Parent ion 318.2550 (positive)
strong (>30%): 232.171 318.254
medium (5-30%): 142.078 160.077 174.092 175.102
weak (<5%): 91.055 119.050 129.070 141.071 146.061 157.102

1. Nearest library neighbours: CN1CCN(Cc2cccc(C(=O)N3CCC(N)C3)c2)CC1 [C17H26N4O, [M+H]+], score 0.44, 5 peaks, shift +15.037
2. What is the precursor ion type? [M+H]+
3. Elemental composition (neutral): C19H31N3O
4. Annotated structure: CN(CCN1CCNCC1)C(=O)c1ccccc1CC(C)(C)C
5. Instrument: Bruker timsTOF Pro 2
6. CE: stepped 20/40/60 eV
